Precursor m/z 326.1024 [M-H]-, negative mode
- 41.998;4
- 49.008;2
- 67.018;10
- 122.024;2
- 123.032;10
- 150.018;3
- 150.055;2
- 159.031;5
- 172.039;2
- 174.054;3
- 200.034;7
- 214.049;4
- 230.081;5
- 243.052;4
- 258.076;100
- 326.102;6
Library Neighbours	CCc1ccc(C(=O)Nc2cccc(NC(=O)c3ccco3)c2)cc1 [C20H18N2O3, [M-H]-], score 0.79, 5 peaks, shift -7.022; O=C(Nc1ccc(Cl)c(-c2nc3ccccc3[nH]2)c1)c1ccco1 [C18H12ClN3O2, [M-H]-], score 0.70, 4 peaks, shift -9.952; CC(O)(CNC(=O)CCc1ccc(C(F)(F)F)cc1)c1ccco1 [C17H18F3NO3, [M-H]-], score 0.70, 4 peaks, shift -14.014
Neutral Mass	327.1107
Formula	C18H17NO5
Precursor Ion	C18H16NO5-
Fragments	258.076 C14H12NO4-, 230.081 C13H12NO3-, 200.034 C11H6NO3-, 123.032 C6H5NO2-, 67.018 C4H3O-
Diagnostic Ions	41.998 = cyanate
Groups	amide; alcohol; methoxy; benzene ring; furan
Smiles	c1cc(C(O)(CNC(=O)c2ccc(OC)cc2)c2ccco2)co1
Instrument	Orbitrap ID-X
Collision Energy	NCE 15/20/60 merged
